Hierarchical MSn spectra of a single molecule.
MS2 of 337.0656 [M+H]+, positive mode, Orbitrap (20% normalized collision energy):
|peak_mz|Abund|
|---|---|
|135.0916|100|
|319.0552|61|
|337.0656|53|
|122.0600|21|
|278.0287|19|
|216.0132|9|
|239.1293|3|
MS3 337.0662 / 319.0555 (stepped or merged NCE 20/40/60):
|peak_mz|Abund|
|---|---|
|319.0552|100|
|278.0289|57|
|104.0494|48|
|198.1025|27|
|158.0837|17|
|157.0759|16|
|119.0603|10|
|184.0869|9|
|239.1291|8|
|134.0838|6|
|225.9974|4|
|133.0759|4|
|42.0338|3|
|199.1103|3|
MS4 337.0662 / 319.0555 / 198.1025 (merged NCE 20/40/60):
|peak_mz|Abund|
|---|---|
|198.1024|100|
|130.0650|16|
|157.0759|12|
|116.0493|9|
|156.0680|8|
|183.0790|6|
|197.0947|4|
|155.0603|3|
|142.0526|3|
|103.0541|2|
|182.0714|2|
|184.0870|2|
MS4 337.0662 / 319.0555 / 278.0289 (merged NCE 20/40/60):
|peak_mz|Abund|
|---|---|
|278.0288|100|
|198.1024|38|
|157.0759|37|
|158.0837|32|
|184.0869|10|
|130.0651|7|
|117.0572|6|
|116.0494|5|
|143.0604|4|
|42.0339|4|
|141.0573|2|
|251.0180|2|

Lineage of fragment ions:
C14H18BrN4O+, minus H2O gives C14H16BrN4+, minus C2H3N gives C12H13BrN3+
Q: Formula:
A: C14H17BrN4O
Q: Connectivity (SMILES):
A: c1(C)nc(C)nc(N(C)CC(O)c2cccnc2)c1Br
